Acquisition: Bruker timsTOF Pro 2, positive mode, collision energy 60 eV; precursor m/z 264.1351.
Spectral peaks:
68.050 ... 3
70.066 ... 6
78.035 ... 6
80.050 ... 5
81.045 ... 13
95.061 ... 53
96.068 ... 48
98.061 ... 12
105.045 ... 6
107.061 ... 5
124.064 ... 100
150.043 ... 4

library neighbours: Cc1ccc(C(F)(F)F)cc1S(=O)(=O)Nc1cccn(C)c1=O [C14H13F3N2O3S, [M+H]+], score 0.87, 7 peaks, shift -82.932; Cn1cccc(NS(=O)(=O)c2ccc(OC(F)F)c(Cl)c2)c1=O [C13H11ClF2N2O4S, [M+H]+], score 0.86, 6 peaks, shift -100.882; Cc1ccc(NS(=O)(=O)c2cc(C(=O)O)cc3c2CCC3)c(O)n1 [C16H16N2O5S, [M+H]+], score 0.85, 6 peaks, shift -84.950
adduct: [M+H]+
neutral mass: 263.1270
candidate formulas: C13H17N3O3 (+3.2 ppm), C7H18N7O2P (+7.1 ppm), C10H21N3O3S (-9.6 ppm); 12 CHNOPSFCl formulas within 10 ppm
formula: C13H17N3O3
smiles: COc1ncc(C)cc1NC(=O)C1CCCC(=O)N1
